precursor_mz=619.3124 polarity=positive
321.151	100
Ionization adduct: [2M+Na]+
Monoisotopic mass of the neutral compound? 298.1605
Elemental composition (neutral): C14H20F2N4O
IHD? 6
MS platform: Bruker timsTOF Pro 2
CE: 20 eV
CCS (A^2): 231.7
